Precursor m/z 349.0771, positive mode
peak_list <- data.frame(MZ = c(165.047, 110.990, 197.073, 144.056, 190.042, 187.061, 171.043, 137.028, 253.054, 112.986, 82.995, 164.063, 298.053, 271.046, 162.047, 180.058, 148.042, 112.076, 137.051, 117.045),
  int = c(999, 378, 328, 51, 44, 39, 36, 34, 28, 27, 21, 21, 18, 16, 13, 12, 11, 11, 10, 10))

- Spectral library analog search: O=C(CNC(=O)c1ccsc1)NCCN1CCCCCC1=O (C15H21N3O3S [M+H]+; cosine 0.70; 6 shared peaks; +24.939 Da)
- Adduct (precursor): [M+H]+
- Molecular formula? C15H13FN4O3S
- Ion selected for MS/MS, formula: C15H14FN4O3S+
- Which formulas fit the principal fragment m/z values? 197.073 C9H10FN2O2+; 190.042 C9H5FN3O+; 187.061 C9H7N4O+; 165.047 C8H6FN2O+
- Suggested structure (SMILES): c1cc(-c2nc(CNc3ccc(F)c(NC(=O)OC)c3)no2)cs1
- MS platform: Bruker timsTOF Pro 2
- Collision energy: 40 eV
- Collision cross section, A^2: 171.1
